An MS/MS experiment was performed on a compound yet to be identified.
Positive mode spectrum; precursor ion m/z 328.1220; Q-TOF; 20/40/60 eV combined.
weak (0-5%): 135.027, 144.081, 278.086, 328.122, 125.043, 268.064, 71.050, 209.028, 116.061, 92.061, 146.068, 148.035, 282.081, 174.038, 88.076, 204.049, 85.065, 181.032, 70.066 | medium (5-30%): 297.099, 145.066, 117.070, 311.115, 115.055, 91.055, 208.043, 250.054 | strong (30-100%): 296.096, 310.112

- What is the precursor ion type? [M+H]+
- Neutral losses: H2O (water) to 310.112, CH4O (methanol) to 296.096
- Give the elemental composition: C15H21NO5S
- Structure, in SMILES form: COCCC(CO)NC(=O)C1Cc2cc(C)ccc2S1(=O)=O
